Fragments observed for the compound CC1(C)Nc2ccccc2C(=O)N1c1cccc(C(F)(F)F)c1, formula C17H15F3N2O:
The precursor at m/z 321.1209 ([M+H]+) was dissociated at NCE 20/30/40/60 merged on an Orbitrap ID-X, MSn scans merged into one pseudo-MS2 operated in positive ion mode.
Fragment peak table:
- Dominant (30-100%): 117.057 [C8H7N+] 160.076 [C10H10NO+]
- Intermediate (5-30%): 65.038 77.038 [C6H5+] 89.038 [C7H5+] 90.046 91.054 105.070 130.065 [C9H8N+]
- Minor (0-5%): 79.054 [C6H7+] 95.049 103.054 [C8H7+] 115.054 [C9H7+] 131.073 [C9H9N+] 132.081 [C9H10N+] 321.121 [C17H16F3N2O+]
